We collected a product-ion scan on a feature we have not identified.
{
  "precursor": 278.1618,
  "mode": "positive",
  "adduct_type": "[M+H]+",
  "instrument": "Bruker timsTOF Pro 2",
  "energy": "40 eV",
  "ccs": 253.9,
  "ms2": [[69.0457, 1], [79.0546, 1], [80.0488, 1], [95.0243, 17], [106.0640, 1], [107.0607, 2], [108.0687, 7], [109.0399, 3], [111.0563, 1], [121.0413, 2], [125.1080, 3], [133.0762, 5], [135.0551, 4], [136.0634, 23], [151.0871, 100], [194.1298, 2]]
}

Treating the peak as [M+H]+ leaves a neutral of 278.1618 - 1.0073 = 277.1545 Da.
We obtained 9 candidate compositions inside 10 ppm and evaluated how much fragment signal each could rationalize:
C10H20FN5O3 -1.8 ppm, 23%
C13H19N5O2 +2.3 ppm, 100%
C11H24N3O3P -3.6 ppm, 23%
C8H20ClN9 +5.4 ppm, 93%
C13H19N5O2 (+2.3 ppm, RDBE 7) gives the best fit to the product ions.
Assign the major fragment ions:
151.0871 C8H11N2O+, loss of C5H9N3O
135.0551 C7H7N2O+, loss of C6H13N3O
133.0762 C8H9N2+, loss of C5H11N3O2
109.0399 C5H5N2O+, loss of C8H15N3O
108.0687 C6H8N2+, loss of C7H12N3O2
95.0243 C4H3N2O+, loss of C9H17N3O
The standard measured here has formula C13H19N5O2 and structure Cc1nc(C(C)NC(=O)c2c[nH]nc2C(C)(C)C)no1.
